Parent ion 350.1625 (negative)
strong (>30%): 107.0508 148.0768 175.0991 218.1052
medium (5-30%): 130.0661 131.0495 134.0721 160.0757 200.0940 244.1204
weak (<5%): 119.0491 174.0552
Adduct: [M-H]-
Formula: C19H21N5O2
Fragments: 244.1204 C12H14N5O-, 218.1052 C10H12N5O-, 200.0940 C10H10N5-, 175.0991 C9H11N4-, 160.0757 C10H10NO-, 148.0768 C9H10NO-, 131.0495 C9H7O-, 107.0508 C7H7O-
Smiles: Cc1nn(C)c(C)c1-c1cc(C(=O)NC2COc3ccccc3C2)[nH]n1
Instrument: Bruker timsTOF Pro 2
Collision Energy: 40 eV
Ccs: 198.7
